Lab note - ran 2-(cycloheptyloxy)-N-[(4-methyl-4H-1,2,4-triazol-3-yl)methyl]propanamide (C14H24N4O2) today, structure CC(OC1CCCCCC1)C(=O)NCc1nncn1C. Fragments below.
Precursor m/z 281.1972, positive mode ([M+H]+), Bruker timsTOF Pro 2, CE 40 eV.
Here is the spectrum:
(84.0559,100); (113.0825,98); (139.0983,29); (96.0559,21); (185.1035,21); (123.0665,6); (97.0640,4); (97.1015,3)
CCS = 174.7
